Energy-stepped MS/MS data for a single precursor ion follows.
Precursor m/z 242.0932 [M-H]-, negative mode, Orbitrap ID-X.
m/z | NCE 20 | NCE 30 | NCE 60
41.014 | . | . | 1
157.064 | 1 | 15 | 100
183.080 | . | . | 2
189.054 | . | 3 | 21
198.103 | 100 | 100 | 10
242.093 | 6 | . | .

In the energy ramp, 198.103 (C12H12N3-) starts as the base peak and 157.064 (C9H7N3-) ends as it.
Which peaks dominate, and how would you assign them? 198.103 C12H12N3-; 157.064 C9H7N3-
Molecular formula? C13H13N3O2
Elucidated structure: O=C(O)C1CCc2nnc(-c3ccccc3)n2C1
